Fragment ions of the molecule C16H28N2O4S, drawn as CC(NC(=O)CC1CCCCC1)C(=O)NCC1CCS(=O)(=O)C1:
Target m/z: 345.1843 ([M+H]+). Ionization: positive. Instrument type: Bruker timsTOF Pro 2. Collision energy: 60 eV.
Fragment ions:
data:
  97.102: 100  # C7H13+
  133.033: 74  # C5H9O2S+
  150.059: 22  # C5H12NO2S+
  125.097: 12  # C8H13O+
  83.086: 5  # C6H11+
  69.071: 3  # C5H9+
  110.060: 2  # C6H8NO+
